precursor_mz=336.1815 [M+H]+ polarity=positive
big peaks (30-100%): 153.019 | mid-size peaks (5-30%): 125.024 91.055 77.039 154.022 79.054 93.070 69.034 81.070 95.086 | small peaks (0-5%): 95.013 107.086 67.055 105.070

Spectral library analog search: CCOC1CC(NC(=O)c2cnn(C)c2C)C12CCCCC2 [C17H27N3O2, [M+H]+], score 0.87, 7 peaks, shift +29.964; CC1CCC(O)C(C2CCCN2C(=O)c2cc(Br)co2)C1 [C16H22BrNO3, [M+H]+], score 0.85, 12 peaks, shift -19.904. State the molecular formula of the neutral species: C18H25NO5. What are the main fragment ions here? 153.019 C7H5O4+, 125.024 C6H5O3+, 91.055 C7H7+. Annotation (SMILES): COC(=O)c1ccc(C(=O)N2CCCC2C2CC(C)CCC2O)o1. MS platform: Bruker timsTOF Pro 2. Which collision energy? 60 eV. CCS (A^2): 181.3.
